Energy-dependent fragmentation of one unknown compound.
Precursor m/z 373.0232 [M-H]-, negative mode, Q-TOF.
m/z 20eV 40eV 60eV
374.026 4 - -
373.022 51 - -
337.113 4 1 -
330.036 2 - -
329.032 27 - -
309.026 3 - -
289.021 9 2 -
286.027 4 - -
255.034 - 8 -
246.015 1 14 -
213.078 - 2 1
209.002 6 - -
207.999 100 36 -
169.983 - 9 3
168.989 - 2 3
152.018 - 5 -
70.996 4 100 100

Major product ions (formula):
329.032 C14H12ClF2N2OS-; 207.999 C10H7ClNS-
Proposed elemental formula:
C15H13ClF2N2O3S
Please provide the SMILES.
Cc1nc(-c2ccc(Cl)cc2)sc1C(=O)NC(CC(F)F)C(=O)O
